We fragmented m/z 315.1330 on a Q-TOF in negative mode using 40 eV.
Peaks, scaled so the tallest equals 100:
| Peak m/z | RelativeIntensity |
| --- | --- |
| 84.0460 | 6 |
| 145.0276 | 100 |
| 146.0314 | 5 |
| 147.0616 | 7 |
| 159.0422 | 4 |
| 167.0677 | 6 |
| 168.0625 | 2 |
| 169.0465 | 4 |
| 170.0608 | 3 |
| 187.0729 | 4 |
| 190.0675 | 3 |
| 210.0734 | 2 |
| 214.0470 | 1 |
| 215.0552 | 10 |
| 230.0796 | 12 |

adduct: [M-H]-
formula: C15H19F3N2O2
smiles: CCCNC(=O)C(C)(NC(C)=O)c1cccc(C(F)(F)F)c1
